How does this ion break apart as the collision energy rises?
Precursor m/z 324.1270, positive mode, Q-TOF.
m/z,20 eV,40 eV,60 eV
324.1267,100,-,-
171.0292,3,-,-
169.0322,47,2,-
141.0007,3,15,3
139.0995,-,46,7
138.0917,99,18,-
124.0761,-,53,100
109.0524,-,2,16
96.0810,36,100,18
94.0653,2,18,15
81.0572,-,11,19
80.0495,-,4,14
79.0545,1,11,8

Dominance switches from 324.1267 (C16H22NO4S+) to 124.0761 (C7H10NO+) across the collision energy range.
1. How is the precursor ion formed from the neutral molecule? [M+H]+
2. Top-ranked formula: C16H21NO4S
3. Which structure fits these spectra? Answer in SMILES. CC(C)(C)c1cnc(CS(=O)(=O)c2ccc(OCC)cc2)o1
4. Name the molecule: 5-tert-butyl-2-[(4-ethoxybenzenesulfonyl)methyl]-1,3-oxazole
